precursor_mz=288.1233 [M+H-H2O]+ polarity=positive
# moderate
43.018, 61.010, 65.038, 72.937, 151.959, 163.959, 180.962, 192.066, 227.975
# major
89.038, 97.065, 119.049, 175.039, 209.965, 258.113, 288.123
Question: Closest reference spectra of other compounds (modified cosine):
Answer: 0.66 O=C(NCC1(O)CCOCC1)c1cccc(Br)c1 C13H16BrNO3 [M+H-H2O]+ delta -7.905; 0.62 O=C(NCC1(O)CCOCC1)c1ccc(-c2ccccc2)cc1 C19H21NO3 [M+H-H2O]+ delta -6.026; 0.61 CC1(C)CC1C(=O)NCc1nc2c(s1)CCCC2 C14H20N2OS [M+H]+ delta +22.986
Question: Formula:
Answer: C16H19NO5
Question: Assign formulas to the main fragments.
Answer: 258.113 C15H16NO3+; 192.066 C10H10NO3+; 175.039 C10H7O3+; 119.049 C8H7O+; 97.065 C6H9O+; 89.038 C7H5+; 65.038 C5H5+; 43.018 C2H3O+
Question: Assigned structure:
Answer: COc1cccc2cc(C(=O)NCC3(O)CCOCC3)oc12
Question: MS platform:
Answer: Orbitrap ID-X, MSn scans merged into one pseudo-MS2
Question: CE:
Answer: NCE 20/30/40/60 merged
